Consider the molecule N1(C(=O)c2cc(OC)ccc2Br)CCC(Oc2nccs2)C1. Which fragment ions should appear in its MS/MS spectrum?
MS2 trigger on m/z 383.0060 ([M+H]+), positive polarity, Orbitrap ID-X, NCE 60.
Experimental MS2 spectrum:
strong (>30%): 124.052 212.955
medium (5-30%): 78.046 102.000 135.044 169.936 172.959 182.955 202.970
weak (<5%): 95.049 96.044 156.964
